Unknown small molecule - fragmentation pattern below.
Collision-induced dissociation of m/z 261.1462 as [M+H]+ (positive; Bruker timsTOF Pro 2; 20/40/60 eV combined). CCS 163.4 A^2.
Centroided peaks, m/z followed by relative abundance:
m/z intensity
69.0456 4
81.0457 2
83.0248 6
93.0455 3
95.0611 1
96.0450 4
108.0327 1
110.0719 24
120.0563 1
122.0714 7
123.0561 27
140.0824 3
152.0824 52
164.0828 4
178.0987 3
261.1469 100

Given [M+H]+, one obtains M = 261.1462 - 1.0073 = 260.1389 Da.
10 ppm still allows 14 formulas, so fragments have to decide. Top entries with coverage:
C12H16N6O +1.4 ppm, 100%
C9H17FN6O2 -3.0 ppm, 100%
C10H21N4O2P -5.0 ppm, 99%
Parsimony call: C12H16N6O (+1.4 ppm, RDBE 8) beats C9H17FN6O2, which covers the fragments equally but needs more heteroatom kinds.
Identify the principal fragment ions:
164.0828 C8H10N3O+, loss of C4H7N3
152.0824 C7H10N3O+, loss of C5H7N3
123.0561 C6H7N2O+, loss of C6H10N4
122.0714 C6H8N3+, loss of C6H9N3O
110.0719 C5H8N3+, loss of C7H9N3O
Structure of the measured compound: 4-methoxy-6-methyl-2-[3-(5-methyl-1H-1,2,4-triazol-3-yl)azetidin-1-yl]pyrimidine, C12H16N6O, COc1cc(C)nc(N2CC(c3n[nH]c(C)n3)C2)n1.
